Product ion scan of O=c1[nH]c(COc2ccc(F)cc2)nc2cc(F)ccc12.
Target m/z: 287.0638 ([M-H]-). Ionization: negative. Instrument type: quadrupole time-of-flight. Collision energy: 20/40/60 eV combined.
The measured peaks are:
+++ (over 30%):
287.064,257.054,176.040
++ (5 to 30%):
230.043,175.031,163.032,120.025,111.025
+ (up to 5%):
191.027,148.044,114.022
